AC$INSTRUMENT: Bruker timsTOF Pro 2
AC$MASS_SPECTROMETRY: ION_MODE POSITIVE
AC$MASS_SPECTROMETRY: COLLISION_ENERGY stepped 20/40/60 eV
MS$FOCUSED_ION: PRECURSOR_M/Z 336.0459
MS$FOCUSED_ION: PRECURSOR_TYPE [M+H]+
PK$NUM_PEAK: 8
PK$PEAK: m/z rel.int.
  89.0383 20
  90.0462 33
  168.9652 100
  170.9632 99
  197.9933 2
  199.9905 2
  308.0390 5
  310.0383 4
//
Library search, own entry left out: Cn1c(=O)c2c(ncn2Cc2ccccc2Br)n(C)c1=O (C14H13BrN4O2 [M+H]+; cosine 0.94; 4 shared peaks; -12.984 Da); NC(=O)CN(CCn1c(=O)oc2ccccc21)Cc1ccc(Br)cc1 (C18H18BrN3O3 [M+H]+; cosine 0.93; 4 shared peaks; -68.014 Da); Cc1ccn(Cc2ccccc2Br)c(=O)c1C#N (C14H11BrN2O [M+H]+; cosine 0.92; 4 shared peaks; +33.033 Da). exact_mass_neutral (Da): 335.0382. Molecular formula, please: C13H14BrN5O. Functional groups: amide, benzene ring, aryl bromide. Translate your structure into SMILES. O=C(Cn1cnnn1)N(Cc1ccccc1Br)C1CC1. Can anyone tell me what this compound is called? N-[(2-bromophenyl)methyl]-N-cyclopropyl-2-(1H-1,2,3,4-tetrazol-1-yl)acetamide.
